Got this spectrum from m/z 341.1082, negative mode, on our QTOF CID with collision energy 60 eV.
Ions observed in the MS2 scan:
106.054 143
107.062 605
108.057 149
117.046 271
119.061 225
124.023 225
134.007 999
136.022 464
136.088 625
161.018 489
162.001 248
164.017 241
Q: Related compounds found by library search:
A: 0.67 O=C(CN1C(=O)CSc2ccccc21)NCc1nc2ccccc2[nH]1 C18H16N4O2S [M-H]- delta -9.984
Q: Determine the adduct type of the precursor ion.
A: [M-H]-
Q: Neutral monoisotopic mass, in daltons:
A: 342.1150
Q: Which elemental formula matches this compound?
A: C17H18N4O2S
Q: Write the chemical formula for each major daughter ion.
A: 164.017 C8H6NOS-; 162.001 C8H4NOS-; 161.018 C8H5N2S-; 136.088 C7H10N3-; 136.022 C7H6NS-; 134.007 C7H4NS-; 117.046 C7H5N2-; 107.062 C6H7N2-
Q: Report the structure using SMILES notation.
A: O=C1CSc2ccccc2N1CC(=O)N1CCCC1c1ncc[nH]1
